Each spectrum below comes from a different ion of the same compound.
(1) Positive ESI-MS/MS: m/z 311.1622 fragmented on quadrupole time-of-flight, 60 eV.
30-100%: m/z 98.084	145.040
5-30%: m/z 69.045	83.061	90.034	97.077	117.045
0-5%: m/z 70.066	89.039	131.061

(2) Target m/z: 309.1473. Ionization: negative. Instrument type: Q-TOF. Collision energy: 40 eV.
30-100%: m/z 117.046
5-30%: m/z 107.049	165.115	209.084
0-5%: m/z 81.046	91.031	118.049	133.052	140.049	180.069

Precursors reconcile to 310.1549 from 311.1622 as [M+H]+; 310.1546 from 309.1473 as [M-H]-.
1. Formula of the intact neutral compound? C16H18N6O
2. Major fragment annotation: from the [M-H]- precursor, 209.084 C12H9N4-; 165.115 C8H13N4-; 117.046 C7H5N2-
3. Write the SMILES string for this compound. c1cccc2[nH]nc(C(=O)N3CCN(C)C(c4ncc[nH]4)C3)c12
4. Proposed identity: 3-[3-(1H-imidazol-2-yl)-4-methylpiperazine-1-carbonyl]-1H-indazole
